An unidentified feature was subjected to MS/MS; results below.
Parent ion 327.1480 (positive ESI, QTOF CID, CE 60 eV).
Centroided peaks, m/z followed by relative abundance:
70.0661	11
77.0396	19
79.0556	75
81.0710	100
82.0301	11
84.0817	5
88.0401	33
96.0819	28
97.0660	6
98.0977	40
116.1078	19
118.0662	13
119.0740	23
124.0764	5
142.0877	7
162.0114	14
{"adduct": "[M+H]+", "diagnostic_ions": "77.0396 = phenyl", "formula": "C16H23ClN2O3", "smiles": "COC(CNC(=O)N1CCCC(CO)C1)c1cccc(Cl)c1"}
